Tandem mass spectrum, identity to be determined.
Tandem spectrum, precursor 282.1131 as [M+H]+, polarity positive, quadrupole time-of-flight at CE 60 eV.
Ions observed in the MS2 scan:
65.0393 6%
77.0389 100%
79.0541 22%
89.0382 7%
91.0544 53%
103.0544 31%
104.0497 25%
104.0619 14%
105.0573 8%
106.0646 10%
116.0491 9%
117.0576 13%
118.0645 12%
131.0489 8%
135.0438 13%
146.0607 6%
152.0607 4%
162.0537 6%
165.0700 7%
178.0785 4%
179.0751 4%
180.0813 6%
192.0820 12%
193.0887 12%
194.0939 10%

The [M+H]+ assignment implies a neutral mass of 282.1131 - 1.0073 = 281.1058 Da.
Within 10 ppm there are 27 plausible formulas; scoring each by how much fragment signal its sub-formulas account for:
C10H15N7OS -0.2 ppm, 94%
C14H16FNO4 -1.8 ppm, 95%
C17H15NO3 +2.2 ppm, 100%
C11H16N5O2P +5.9 ppm, 99%
C10H12FN7O2 +7.7 ppm, 100%
Parsimony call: C17H15NO3 (+2.2 ppm, RDBE 11) beats C10H12FN7O2, which covers the fragments equally but needs more heteroatom kinds.
Key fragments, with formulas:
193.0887 C14H11N+, loss of C3H5O3
135.0438 C8H7O2+, loss of C9H9NO
117.0576 C8H7N+, loss of C9H9O3
104.0619 C8H8+, loss of C9H8NO3
104.0497 C7H6N+, loss of C10H10O3
103.0544 C8H7+, loss of C9H9NO3
91.0544 C7H7+, loss of C10H9NO3; benzyl/tropylium
79.0541 C6H7+, loss of C11H9NO3
77.0389 C6H5+, loss of C11H11NO3; phenyl
Substructures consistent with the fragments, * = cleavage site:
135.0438 *c1ccc(C)c(C(=O)O)c1
104.0619 *C1Cc2ccccc21
104.0497 *Nc1ccc(C)c(*)c1
103.0544 *C1Cc2ccccc21
Note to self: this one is c1c(NC(=O)C2Cc3ccccc32)ccc(C)c1C(=O)O, C17H15NO3.
